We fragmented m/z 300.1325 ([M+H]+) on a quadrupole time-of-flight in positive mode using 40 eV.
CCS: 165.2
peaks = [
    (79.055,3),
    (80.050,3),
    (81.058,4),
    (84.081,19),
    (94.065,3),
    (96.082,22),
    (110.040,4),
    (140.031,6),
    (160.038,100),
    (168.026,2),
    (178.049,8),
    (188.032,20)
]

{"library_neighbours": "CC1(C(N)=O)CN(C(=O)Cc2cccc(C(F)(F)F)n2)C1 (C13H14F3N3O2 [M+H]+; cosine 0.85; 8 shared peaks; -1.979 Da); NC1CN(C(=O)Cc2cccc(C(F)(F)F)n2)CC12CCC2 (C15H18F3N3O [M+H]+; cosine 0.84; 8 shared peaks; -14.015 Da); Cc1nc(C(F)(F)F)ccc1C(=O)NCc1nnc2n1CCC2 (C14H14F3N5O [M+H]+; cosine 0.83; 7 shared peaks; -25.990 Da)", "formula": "C14H16F3N3O", "precursor_ion": "C14H17F3N3O+", "smiles": "NC1CC12CC(NC(=O)Cc1cccc(C(F)(F)F)n1)C2", "name": "N-{1-aminospiro[2.3]hexan-5-yl}-2-[6-(trifluoromethyl)pyridin-2-yl]acetamide"}
